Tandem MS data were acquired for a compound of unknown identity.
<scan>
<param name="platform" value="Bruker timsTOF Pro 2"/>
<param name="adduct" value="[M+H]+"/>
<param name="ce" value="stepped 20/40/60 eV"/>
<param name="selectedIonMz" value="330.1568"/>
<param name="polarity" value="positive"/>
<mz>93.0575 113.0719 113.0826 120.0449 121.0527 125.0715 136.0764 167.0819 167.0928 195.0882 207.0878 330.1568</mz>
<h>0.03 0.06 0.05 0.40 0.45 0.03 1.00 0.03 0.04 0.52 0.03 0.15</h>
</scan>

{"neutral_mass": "329.1488", "formula": "C16H19N5O3", "groups": "amide; lactam; methoxy; benzene ring", "smiles": "COc1ccccc1N1CC(C(=O)Nc2nnn(C)c2C)CC1=O"}
